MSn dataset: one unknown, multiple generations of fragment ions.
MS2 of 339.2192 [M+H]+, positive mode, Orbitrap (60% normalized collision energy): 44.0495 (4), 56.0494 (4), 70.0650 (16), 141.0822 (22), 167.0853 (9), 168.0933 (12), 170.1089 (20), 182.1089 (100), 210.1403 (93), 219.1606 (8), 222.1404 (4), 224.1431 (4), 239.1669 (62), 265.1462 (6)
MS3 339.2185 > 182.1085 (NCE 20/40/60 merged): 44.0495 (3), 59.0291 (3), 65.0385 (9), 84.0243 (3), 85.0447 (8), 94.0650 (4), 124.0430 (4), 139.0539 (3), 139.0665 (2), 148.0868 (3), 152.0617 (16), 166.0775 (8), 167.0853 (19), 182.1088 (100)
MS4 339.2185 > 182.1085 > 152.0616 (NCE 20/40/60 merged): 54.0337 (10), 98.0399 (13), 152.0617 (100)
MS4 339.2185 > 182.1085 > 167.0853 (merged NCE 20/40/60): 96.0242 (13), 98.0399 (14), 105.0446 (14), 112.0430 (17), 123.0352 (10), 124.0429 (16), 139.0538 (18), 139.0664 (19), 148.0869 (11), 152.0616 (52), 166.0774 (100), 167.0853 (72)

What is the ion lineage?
C17H28FN4O2+ -(C8H15NO2)-> C9H13FN3+ -(C2H6)-> C7H7FN3+
C17H28FN4O2+ -(C8H15NO2)-> C9H13FN3+ -(CH3)-> C8H10FN3+
Q: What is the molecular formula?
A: C17H27FN4O2
Q: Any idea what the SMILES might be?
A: CC(C)c1ncnc(N(C)CC2CN(C(=O)OC(C)(C)C)C2)c1F
